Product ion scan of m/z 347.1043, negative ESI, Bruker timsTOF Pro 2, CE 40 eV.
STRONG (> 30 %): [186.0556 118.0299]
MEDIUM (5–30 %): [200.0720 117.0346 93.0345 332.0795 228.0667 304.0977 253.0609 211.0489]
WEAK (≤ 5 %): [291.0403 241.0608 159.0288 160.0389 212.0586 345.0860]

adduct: [M-H]-
formula: C20H16N2O4
fragments: 200.0720 C12H10NO2-, 186.0556 C11H8NO2-, 118.0299 C7H4NO-, 117.0346 C8H5O-, 93.0345 C6H5O-
groups: amide; imide; benzene ring
smiles: O=C(NC1COc2ccccc21)c1ccc2c(c1)C(=O)N(C1CC1)C2=O
